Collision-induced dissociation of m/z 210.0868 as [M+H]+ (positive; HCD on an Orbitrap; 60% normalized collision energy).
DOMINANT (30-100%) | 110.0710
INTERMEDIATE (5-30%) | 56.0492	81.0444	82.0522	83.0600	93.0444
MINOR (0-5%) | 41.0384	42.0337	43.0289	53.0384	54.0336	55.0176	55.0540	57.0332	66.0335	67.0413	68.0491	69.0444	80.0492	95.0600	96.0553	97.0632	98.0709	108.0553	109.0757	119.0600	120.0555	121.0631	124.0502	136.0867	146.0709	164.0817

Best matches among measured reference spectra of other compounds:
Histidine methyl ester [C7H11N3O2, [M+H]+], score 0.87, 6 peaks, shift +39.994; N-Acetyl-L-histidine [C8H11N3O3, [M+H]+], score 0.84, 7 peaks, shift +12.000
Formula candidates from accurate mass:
C7H13F2N3S (-1.4 ppm), C9H11N3O3 (-2.5 ppm)
Proposed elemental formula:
C9H11N3O3
Precursor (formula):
C9H12N3O3+
For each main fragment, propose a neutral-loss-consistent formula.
110.0710 C5H8N3+, 83.0600 C4H7N2+, 82.0522 C4H6N2+
What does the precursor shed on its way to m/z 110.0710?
C4H4O3
Can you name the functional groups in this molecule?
carboxylic acid; lactam; pyrazole
Candidate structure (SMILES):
Cn1ccc(N2CC(C(=O)O)CC2=O)n1
